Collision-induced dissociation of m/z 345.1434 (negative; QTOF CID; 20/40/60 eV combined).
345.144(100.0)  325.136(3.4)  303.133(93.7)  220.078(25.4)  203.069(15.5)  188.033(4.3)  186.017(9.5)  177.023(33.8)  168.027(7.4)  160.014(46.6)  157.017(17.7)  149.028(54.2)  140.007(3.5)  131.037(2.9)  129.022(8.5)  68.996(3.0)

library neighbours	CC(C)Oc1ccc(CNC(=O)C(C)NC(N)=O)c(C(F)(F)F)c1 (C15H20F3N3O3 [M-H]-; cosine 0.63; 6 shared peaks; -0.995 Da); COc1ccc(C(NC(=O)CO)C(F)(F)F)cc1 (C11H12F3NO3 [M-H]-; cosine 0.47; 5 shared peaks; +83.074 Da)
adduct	[M-H]-
formula	C16H21F3N2O3
fragments	325.136 C16H19F2N2O3-, 303.133 C14H18F3N2O2-, 220.078 C12H11FNO2-, 203.069 C10H10F3O-, 188.033 C8H5F3NO-, 186.017 C8H3F3NO-, 168.027 C8H4F2NO-, 160.014 C7H3F3O-
groups	amide, benzene ring, trifluoromethyl
smiles	CC(=O)NC(C)C(=O)NCc1ccc(OC(C)C)cc1C(F)(F)F
